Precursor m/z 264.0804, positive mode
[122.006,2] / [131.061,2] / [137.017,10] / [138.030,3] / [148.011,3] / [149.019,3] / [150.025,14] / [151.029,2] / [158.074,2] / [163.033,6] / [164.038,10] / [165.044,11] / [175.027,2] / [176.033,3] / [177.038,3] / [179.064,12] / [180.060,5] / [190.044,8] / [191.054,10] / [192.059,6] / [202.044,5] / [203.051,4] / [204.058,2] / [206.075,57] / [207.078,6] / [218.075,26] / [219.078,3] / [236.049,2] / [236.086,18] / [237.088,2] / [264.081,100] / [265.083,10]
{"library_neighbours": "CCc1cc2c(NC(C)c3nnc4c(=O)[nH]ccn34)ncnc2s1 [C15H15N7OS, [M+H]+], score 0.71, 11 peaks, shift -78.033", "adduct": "[M+H]+", "neutral_mass": "263.0728", "formula": "C12H13N3O2S", "fragments": "236.086 C11H14N3OS+, 218.075 C11H12N3S+, 206.075 C10H12N3S+, 192.059 C9H10N3S+, 190.044 C9H8N3S+, 163.033 C8H7N2S+, 150.025 C7H6N2S+, 137.017 C6H5N2S+", "smiles": "CCc1cc2c(NC3CCOC3=O)ncnc2s1", "instrument": "Bruker timsTOF Pro 2", "collision_energy": "stepped 20/40/60 eV", "ccs": "161.1"}
